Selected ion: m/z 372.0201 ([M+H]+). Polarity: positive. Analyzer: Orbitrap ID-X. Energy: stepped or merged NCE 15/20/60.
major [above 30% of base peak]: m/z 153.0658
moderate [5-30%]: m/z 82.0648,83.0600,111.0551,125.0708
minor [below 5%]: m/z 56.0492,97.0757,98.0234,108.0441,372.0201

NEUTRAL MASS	371.0131
PRECURSOR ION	C13H15IN3O2+
FRAGMENTS	153.0658 C7H9N2O2+, 125.0708 C6H9N2O+, 111.0551 C5H7N2O+, 83.0600 C4H7N2+, 82.0648 C5H8N+
FORMULA	C13H14IN3O2
RDBE	8
GROUPS	amide; lactam; benzene ring
SMILES	CC1=NNC(=O)C(CC(=O)Nc2ccc(I)cc2)C1
